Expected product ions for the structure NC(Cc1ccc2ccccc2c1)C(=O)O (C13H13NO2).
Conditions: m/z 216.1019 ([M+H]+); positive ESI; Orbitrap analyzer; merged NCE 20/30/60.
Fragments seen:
ms2 = [(170.096, 1000, "C12H12N+"), (153.070, 628, "C12H9+"), (157.065, 286), (129.070, 278, "C10H9+"), (152.062, 225, "C12H8+"), (181.065, 206, "C13H9O+"), (128.062, 203, "C10H8+"), (199.075, 144, "C13H11O2+")]
